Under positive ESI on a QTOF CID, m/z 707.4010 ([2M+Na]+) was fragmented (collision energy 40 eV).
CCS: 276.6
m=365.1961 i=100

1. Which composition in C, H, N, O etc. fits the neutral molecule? C19H26N4O2
2. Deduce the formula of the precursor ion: C38H52N8NaO4+
